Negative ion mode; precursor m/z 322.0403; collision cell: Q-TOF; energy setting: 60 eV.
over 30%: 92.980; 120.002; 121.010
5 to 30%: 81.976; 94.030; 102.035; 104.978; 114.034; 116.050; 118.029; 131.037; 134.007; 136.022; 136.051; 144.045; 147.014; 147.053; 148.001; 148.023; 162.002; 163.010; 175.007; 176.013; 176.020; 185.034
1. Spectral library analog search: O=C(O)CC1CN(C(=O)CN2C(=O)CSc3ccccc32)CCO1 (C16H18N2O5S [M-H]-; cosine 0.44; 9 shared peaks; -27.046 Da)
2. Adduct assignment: [M-H]-
3. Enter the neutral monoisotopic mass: 323.0495
4. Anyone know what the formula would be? C14H14ClN3O2S
5. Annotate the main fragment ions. 136.051 C6H6N3O-, 134.007 C7H4NS-, 121.010 C7H5S-, 120.002 C7H4S-, 92.980 C5HS-
6. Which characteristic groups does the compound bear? amide; thiophene; aryl chloride
7. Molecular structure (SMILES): O=C(NCc1nc(C2CC2)no1)C1CC1c1ccc(Cl)s1
